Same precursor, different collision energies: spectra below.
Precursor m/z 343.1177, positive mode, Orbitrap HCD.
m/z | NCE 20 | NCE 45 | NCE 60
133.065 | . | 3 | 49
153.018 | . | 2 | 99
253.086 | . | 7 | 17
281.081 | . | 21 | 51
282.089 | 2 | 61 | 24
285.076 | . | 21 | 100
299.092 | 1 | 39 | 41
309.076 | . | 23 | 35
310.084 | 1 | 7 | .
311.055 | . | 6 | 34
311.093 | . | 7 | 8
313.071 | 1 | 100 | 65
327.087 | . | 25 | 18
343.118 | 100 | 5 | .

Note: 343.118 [C19H19O6+] is the top peak at low CE, replaced by 285.076 [C16H13O5+] once the energy is high.
1. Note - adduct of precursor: [M+H]+
2. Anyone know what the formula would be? C19H18O6
3. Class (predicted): Flavonoids / O-methylated flavonoids
4. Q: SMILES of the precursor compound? COc1ccc(-c2cc(=O)c3c(OC)c(OC)c(OC)cc3o2)cc1
5. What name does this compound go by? Scutellarein tetramethyl ether
6. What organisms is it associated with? Orthosiphon grandiflorus, Orthosiphon aristatus, Citrus reticulata, among others
